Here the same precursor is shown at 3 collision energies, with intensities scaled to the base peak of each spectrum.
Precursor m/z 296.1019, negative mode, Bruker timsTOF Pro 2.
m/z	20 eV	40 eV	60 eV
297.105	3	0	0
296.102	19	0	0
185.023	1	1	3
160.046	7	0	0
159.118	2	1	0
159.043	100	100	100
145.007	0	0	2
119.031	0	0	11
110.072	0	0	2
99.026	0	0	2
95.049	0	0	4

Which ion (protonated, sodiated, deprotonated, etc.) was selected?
[M-H]-
What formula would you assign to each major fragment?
159.043 C8H6F3-; 119.031 C8H4F-
Molecular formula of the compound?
C14H14F3N3O
Structure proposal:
Cc1cc(NC(=O)Cc2cccc(C(F)(F)F)c2)n(C)n1
Putative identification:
N-(1,3-dimethyl-1H-pyrazol-5-yl)-2-[3-(trifluoromethyl)phenyl]acetamide
